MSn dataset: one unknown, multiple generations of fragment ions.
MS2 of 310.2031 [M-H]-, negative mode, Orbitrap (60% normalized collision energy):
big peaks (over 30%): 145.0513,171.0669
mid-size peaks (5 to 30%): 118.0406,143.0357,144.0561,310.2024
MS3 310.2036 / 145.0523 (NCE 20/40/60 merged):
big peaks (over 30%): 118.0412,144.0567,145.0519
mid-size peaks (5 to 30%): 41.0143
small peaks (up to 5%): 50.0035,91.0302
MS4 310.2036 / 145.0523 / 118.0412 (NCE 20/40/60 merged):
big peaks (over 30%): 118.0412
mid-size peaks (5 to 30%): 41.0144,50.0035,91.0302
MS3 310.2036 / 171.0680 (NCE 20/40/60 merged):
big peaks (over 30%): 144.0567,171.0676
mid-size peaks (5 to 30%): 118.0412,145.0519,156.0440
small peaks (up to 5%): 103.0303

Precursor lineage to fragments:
C18H24N5-, minus C11H19N gives C7H5N4-, minus CHN gives C6H4N3-
C18H24N5-, minus C9H17N gives C9H7N4-
Question: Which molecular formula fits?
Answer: C18H25N5
Question: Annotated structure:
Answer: c1cc2c(NC3CCN(CC4CCCC4)CC3)ncnc2cn1
